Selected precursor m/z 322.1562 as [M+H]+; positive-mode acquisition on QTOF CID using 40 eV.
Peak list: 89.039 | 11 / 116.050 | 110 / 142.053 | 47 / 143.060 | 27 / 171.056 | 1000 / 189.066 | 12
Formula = C19H19N3O2
Smiles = C(=O)(Nc1cc(OC)c(C)cc1C)c1ccn(-c2ccccc2)n1
Name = N-(5-methoxy-2,4-dimethylphenyl)-1-phenyl-1H-pyrazole-3-carboxamide
